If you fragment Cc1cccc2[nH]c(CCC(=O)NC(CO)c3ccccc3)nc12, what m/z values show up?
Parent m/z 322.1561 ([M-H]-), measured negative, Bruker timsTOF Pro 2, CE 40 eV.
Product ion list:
mz,Rel. Int. [%],ion
131.0614,3,C8H7N2-
144.0701,10,C9H8N2-
157.0768,100,C10H9N2-
159.0932,10,C10H11N2-
185.0723,66,C11H9N2O-
292.1445,10,C18H18N3O-
